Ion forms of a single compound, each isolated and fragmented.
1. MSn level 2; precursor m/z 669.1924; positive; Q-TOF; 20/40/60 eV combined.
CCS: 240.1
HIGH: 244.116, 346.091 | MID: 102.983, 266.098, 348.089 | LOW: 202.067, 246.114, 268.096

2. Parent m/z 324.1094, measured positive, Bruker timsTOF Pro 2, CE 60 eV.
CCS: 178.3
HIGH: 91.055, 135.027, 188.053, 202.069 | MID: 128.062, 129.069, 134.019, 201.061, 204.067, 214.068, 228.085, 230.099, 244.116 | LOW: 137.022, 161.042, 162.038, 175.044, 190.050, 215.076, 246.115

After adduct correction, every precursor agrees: 323.1016 from 669.1924 as [2M+Na]+; 323.1021 from 324.1094 as [M+H]+.
1. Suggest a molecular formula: C16H21NO2S2
2. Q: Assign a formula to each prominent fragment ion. from the [M+H]+ precursor, 244.116 C15H18NS+; 228.085 C14H14NS+; 202.069 C12H12NS+; 188.053 C11H10NS+; 91.055 C7H7+
3. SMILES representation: c1(C(C)C)ccc(-c2csc(C(C)(C)S(C)(=O)=O)n2)cc1
